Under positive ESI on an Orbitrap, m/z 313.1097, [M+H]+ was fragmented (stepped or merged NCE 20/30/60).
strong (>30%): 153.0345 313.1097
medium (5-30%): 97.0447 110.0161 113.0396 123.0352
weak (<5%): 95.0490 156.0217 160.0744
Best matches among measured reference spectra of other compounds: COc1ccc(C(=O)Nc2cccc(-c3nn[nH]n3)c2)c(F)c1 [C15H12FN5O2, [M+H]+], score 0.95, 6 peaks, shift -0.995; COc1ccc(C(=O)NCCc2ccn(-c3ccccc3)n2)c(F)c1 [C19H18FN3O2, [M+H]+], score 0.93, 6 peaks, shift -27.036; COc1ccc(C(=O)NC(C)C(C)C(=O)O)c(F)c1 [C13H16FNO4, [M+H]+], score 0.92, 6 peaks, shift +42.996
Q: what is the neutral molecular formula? C16H13FN4O2
Fragment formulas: 153.0345 C8H6FO2+; 113.0396 C6H6FO+; 97.0447 C6H6F+
Which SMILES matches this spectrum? c1cc(NC(=O)c2cc(F)ccc2OC)cc(-c2ncn[nH]2)c1
